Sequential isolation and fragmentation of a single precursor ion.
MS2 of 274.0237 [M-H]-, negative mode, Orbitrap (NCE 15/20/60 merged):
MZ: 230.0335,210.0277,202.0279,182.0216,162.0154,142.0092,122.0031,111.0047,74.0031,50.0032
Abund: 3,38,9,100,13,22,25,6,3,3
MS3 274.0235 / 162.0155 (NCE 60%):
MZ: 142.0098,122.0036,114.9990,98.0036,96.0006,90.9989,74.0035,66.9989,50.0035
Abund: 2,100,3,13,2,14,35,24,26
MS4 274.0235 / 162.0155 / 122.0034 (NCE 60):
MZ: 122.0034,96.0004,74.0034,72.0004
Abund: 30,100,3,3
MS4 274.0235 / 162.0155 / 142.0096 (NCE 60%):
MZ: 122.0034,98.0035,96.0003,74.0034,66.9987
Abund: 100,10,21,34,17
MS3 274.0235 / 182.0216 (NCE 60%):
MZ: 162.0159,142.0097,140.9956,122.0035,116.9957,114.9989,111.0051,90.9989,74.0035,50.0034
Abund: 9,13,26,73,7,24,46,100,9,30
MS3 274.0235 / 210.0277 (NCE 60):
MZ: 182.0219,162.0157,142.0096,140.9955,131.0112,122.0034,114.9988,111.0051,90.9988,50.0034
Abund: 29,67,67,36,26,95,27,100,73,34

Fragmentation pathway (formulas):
C10H4F4N3O2-, minus CHFO2 gives C9H3F3N3-
{"formula": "C10H5F4N3O2", "smiles": "O=C(O)c1nnn(-c2ccccc2F)c1C(F)(F)F", "name": "1-(2-fluorophenyl)-5-(trifluoromethyl)-1H-1,2,3-triazole-4-carboxylic acid"}
